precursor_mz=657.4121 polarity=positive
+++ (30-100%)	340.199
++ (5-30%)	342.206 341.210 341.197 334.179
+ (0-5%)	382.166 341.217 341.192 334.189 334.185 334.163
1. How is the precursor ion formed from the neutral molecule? [2M+Na]+
2. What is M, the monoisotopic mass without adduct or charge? 317.2103
3. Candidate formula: C18H27N3O2
4. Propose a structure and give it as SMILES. CCOCC(O)CN1CCCC1c1nc2ccccc2n1CC
5. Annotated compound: 1-ethoxy-3-[2-(1-ethyl-1H-1,3-benzodiazol-2-yl)pyrrolidin-1-yl]propan-2-ol
6. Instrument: Bruker timsTOF Pro 2
7. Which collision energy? 20 eV
8. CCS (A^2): 252.3
